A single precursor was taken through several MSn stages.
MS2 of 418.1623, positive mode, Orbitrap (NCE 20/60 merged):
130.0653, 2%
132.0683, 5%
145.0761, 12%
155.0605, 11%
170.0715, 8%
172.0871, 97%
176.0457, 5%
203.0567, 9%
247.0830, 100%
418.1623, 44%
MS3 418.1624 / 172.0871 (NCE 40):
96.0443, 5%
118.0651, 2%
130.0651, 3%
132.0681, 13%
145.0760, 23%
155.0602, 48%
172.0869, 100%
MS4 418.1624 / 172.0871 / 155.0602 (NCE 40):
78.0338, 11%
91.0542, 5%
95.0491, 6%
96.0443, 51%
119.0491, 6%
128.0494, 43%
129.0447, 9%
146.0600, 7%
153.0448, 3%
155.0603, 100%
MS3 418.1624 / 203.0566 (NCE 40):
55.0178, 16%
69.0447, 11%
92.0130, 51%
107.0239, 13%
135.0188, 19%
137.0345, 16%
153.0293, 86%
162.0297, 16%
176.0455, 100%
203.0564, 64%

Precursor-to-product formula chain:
C21H20N7O3+, minus C11H10N4O3 gives C10H10N3+, minus H3N gives C10H7N2+
C21H20N7O3+, minus C12H13N3O gives C9H7N4O2+
Question: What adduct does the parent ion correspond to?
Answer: [M+H]+
Question: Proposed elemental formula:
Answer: C21H19N7O3
Question: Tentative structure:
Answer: Nc1ccc(-c2cccc(C(=O)Nc3cnc4nc(N5CCOCC5)oc4c3)n2)cn1
